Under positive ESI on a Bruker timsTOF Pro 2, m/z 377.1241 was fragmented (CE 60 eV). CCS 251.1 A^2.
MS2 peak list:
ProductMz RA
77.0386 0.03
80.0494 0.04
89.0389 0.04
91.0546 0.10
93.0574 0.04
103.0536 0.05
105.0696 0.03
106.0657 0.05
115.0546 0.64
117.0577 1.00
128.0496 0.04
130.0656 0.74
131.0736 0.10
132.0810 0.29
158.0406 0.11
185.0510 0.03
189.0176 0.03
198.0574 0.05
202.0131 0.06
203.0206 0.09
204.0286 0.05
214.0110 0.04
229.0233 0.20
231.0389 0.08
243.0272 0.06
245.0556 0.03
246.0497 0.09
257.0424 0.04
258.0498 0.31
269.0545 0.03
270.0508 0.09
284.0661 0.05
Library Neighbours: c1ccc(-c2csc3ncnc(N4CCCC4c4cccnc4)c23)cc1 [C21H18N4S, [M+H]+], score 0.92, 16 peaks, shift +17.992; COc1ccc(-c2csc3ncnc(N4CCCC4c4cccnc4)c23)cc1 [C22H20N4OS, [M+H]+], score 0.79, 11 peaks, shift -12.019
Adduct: [M+H]+
Formula: C21H17FN4S
Smiles: Fc1ccc(-c2csc3ncnc(N4CCCC4c4cccnc4)c23)cc1
